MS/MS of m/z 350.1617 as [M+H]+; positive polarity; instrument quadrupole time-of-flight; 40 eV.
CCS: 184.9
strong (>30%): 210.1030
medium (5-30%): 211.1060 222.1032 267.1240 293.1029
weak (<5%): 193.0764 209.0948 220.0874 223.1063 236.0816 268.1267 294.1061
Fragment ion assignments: 293.1029 C16H13N4O2+, 267.1240 C15H15N4O+, 236.0816 C14H10N3O+, 222.1032 C14H12N3+, 220.0874 C14H10N3+, 210.1030 C13H12N3+
Precursor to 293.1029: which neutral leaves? C3H7N
Anyone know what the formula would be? C19H19N5O2
SMILES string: O=C(CNC(=O)NC1CC1)Nc1cccc(-c2nc3ccccc3[nH]2)c1
